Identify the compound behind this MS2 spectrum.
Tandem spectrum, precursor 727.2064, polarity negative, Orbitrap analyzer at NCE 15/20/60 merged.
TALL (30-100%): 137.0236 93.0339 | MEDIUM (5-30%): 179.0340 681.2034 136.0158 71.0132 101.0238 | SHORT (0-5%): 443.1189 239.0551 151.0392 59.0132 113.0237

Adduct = [M+HCOO]-
Neutral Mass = 682.2109
Precursor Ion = C32H39O19-
Formula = C31H38O17
Rdbe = 13
Groups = ester; phenol; alcohol; methoxy; glycoside; benzene ring
Smiles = C(=CC(=O)OC1C(O)C(CO)OC1(CO)OC1OC(COC(=O)c2ccc(O)cc2)C(O)C(O)C1O)c1cc(OC)c(OC)c(OC)c1
Name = Tenuifoliside A
